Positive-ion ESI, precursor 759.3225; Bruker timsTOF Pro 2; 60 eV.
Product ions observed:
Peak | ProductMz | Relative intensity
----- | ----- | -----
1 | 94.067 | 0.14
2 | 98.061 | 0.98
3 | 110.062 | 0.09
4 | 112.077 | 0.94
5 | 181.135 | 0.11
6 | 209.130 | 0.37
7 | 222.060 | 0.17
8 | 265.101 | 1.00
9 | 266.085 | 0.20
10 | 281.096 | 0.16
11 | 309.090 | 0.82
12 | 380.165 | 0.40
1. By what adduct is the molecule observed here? [2M+H]+
2. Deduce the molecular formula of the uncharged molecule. C18H25N3O4S
3. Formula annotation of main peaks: 266.085 C13H16NO3S+; 222.060 C11H12NO2S+; 209.130 C11H17N2O2+; 181.135 C10H17N2O+; 112.077 C6H10NO+; 110.062 C6H8NO+; 98.061 C5H8NO+; 94.067 C6H8N+
4. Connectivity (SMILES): CS(=O)(=O)c1cccc(NC(=O)C2CCN(C(=O)N3CCCC3)CC2)c1
